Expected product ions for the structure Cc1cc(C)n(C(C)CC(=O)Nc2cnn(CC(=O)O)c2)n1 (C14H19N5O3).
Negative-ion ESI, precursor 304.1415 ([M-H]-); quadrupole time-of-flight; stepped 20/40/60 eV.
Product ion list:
95.0618 (100, C5H7N2-), 163.0880 (12, C9H11N2O-), 164.0831 (36, C8H10N3O-), 260.1519 (44, C13H18N5O-), 304.1426 (18, C14H18N5O3-)
